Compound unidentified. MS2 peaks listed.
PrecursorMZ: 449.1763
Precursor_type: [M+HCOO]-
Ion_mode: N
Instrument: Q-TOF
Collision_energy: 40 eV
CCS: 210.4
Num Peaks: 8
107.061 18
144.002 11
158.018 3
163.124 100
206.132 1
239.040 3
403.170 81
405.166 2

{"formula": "C21H26ClFN4O", "smiles": "CC(C)Cn1ncc(C(=O)NC2CCN(c3ccc(Cl)c(F)c3)C2)c1C1CC1"}
